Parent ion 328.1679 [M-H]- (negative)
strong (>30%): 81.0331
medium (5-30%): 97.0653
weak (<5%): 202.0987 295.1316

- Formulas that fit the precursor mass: C15H30ClF2NS (-1.2 ppm), C18H23N3O3 (+3.8 ppm), C14H27F3NO2P (+6.2 ppm), C15H25ClFN5 (-9.3 ppm); 35 CHNOPSFCl formulas within 10 ppm
- Write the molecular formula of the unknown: C18H23N3O3
- Which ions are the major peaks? 202.0987 C11H12N3O-; 97.0653 C6H9O-; 81.0331 C5H5O-
- rdbe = 9
- Resolved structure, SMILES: COc1ccc(Cn2ccc(NC(=O)C3(O)CCCCC3)n2)cc1
- Which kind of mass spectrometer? Bruker timsTOF Pro 2
- Collision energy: 40 eV
- Collision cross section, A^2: 193.0
